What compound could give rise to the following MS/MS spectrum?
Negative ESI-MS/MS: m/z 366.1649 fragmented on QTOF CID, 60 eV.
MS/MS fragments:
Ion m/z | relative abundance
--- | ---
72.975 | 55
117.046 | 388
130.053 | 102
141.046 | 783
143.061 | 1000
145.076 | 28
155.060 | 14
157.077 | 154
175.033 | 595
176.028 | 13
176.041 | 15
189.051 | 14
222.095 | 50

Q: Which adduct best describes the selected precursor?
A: [M-H]-
Q: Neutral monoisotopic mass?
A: 367.1718
Q: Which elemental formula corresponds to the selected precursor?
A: C21H24N3OS-
Q: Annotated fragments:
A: 175.033 C9H7N2S-, 143.061 C9H7N2-, 117.046 C7H5N2-
Q: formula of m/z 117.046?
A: C7H5N2-
Q: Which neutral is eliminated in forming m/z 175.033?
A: C12H17NO
Q: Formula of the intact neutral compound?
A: C21H25N3OS
Q: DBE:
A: 11
Q: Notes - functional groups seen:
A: amide; thioether; benzene ring; imidazole
Q: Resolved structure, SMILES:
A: CC(CCc1ccccc1)NC(=O)CSC(C)c1nc2ccccc2[nH]1
